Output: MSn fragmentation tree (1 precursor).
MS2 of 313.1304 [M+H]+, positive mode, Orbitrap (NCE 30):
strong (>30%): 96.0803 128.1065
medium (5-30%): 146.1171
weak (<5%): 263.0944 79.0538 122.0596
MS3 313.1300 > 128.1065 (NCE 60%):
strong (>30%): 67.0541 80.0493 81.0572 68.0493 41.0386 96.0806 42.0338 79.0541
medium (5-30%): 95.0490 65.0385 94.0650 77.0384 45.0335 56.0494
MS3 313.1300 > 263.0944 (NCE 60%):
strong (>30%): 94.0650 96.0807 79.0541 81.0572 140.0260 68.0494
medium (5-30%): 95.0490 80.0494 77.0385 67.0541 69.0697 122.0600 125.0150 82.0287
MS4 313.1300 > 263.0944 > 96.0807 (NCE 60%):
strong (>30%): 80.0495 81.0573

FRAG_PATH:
C15H22ClN2O3+ -(C8H8ClNO2)-> C7H14NO+
C15H22ClN2O3+ -(CH6O2)-> C14H16ClN2O+ -(C8H6ClNO)-> C6H10N+
- Formula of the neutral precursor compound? C15H21ClN2O3
- Annotated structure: COCC1(O)CCN(C(=O)Nc2ccc(Cl)cc2C)CC1
